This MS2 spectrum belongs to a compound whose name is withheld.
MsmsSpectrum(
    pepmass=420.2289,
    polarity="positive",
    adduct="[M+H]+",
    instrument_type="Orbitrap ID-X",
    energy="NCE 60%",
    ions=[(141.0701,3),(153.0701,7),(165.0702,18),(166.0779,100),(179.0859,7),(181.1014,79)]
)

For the [M+H]+ case the neutral comes to 420.2289 - 1.0073 = 419.2216 Da.
Accurate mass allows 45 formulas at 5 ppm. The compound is C25H29N3O3 (+1.7 ppm, 13 rings plus double bonds).
Going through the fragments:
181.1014 C14H13+, loss of C11H17N3O3
179.0859 C14H11+, loss of C11H19N3O3
166.0779 C13H10+, loss of C12H20N3O3
165.0702 C13H9+, loss of C12H21N3O3
153.0701 C12H9+, loss of C13H21N3O3
Annotated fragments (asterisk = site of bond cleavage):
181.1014 *Cc1cccc(-c2ccccc2)c1C
179.0859 *Cc1cccc(-c2ccccc2)c1C
166.0779 *c1cccc(-c2ccccc2)c1C
165.0702 *c1cccc(-c2ccccc2)c1C
Formula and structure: C25H29N3O3; COc1nc(OCc2cccc(-c3ccccc3)c2C)ccc1CNCCNC(C)=O
